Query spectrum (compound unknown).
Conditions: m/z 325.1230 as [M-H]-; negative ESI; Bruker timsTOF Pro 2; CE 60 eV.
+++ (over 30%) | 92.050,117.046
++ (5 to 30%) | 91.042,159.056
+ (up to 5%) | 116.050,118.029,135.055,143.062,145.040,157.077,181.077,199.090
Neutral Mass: 326.1300
Precursor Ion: C15H21N2O4S-
Fragments: 159.056 C9H7N2O-; 135.055 C7H7N2O-; 117.046 C7H5N2-; 92.050 C6H6N-
Formula: C15H22N2O4S
Rdbe: 6
Groups: amide, aniline nitrogen, sulfonamide, benzene ring
Smiles: C1(C(C)NC(=O)c2ccccc2NS(=O)(=O)CC)CCCO1
